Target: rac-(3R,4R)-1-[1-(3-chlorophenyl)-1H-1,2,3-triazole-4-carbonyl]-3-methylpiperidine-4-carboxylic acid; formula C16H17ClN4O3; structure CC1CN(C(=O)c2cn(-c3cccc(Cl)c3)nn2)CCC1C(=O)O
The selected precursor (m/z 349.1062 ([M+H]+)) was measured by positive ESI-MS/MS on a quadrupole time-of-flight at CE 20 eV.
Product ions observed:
strong (>30%): 142.087 [C7H12NO2+] 180.022
medium (5-30%): 96.082 [C6H10N+] 144.103 [C7H14NO2+] 178.006 275.095 293.106 303.092 321.102 349.106 [C16H18ClN4O3+]
weak (<5%): 124.077 [C7H10NO+] 126.092 [C7H12NO+]
Ion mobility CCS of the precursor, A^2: 183.6
